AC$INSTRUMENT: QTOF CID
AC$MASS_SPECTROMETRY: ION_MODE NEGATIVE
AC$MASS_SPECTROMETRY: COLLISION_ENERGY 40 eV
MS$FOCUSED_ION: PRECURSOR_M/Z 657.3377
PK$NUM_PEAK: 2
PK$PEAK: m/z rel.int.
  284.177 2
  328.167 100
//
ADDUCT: [2M-H]-
NEUTRAL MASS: 329.1739
FORMULA: C18H23N3O3
FRAGMENTS: 328.167 C18H22N3O3-
RDBE: 9
GROUPS: carboxylic acid; amide; benzene ring; piperidine; imidazole
SMILES: Cn1cnc2cc(C(=O)N3CCCC(C(C)(C)C(=O)O)C3)ccc21
